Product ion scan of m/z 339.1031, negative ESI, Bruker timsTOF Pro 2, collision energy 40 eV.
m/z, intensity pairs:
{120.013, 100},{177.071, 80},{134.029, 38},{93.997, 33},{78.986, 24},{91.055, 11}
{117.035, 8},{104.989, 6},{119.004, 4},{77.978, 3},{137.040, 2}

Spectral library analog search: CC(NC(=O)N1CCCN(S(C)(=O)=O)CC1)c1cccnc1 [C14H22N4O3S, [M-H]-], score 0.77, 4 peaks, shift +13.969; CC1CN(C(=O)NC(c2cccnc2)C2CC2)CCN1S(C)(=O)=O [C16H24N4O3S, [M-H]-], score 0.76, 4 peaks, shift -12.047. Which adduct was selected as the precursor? [M-H]-. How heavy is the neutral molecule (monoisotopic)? 340.1093. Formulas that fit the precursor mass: C15H20N2O5S (+3.2 ppm), C13H23ClFN2O3P (-4.4 ppm), C16H13FN6O2 (+5.8 ppm); 81 CHNOPSFCl formulas within 10 ppm. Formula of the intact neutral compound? C15H20N2O5S. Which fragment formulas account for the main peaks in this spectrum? 134.029 C4H8NO2S-; 120.013 C3H6NO2S-; 93.997 CH4NO2S-. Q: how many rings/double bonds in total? 7. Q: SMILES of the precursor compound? CC1CN(C(=O)Cc2ccc(C(=O)O)cc2)CCN1S(C)(=O)=O. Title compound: 4-{2-[(3S)-4-methanesulfonyl-3-methylpiperazin-1-yl]-2-oxoethyl}benzoic acid.
